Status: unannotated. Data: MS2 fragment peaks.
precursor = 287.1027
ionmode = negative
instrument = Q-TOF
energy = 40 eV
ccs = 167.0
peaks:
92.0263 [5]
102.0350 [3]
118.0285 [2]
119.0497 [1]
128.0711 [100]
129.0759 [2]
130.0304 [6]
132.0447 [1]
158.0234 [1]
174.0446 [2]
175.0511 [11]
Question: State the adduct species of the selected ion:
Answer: [M-H]-
Question: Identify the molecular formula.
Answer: C15H16N2O4
Question: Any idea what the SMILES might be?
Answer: CC1(C(=O)O)CCN(C(=O)Cc2noc3ccccc23)C1
